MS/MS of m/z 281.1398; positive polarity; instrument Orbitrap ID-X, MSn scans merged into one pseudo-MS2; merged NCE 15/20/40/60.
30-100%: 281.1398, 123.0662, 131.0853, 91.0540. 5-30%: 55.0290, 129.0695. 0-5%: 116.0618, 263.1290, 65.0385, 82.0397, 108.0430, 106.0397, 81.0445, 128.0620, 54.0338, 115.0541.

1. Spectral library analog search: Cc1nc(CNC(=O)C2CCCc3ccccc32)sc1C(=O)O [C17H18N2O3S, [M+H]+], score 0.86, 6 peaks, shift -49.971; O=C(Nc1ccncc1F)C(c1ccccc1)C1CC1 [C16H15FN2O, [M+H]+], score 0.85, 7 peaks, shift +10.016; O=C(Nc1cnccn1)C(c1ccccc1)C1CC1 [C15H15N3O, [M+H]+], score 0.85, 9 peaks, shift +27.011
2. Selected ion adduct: [M+H]+
3. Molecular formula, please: C16H16N4O
4. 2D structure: Cn1cc(C#N)c(NC(=O)C2CCc3ccccc3C2)n1
